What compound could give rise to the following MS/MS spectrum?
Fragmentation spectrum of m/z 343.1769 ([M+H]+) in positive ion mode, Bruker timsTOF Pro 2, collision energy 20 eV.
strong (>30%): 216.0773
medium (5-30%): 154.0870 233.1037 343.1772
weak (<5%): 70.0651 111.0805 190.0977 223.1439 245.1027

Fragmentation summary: 233.1037 C11H13N4O2+; 216.0773 C11H10N3O2+; 154.0870 C8H12NO2+
Which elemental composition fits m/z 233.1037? C11H13N4O2+
Indicative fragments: 70.0651 = pyrrolinium (proline/pyrrolidine immonium)
Empirical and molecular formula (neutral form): C18H22N4O3
Functional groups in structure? nitrile; urea; pyridine; pyrrolidine
Structural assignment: N#Cc1ccc(OC2CCN(C(=O)NC3CC34CCOCC4)C2)nc1
Compound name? 3-[(5-cyanopyridin-2-yl)oxy]-N-{6-oxaspiro[2.5]octan-1-yl}pyrrolidine-1-carboxamide
